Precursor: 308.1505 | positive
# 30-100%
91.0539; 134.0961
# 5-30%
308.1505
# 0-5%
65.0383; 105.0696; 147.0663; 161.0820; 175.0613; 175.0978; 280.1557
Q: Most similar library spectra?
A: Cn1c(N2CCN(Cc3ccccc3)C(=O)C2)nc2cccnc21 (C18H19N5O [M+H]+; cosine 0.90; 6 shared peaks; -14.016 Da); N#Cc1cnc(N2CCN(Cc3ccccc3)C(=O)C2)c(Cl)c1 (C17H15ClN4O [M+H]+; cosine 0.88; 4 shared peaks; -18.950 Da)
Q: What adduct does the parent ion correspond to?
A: [M+H]+
Q: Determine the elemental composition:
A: C17H17N5O
Q: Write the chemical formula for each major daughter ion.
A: 161.0820 C8H9N4+, 134.0961 C9H12N+, 91.0539 C7H7+
Q: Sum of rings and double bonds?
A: 12
Q: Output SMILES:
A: O=C1CN(c2nccn3nccc23)CCN1Cc1ccccc1
Q: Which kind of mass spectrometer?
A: Orbitrap ID-X
Q: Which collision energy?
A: NCE 20/30/60 merged
